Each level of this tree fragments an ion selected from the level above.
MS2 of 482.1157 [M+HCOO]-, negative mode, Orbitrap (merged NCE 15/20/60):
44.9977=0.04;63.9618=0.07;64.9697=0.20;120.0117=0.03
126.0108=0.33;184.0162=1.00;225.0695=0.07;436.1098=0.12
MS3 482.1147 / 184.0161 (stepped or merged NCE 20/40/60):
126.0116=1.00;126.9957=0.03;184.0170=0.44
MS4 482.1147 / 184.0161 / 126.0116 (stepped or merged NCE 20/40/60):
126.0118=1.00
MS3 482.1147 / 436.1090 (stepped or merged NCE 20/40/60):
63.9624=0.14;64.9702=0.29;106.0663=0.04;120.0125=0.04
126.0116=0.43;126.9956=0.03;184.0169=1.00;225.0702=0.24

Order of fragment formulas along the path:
C21H25ClN3O6S-, minus CH2O2 gives C20H23ClN3O4S-
Q: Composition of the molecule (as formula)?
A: C20H24ClN3O4S
Q: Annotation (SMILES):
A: O=C(COc1ccc(Cl)cc1)NCCS(=O)(=O)N1CCN(c2ccccc2)CC1
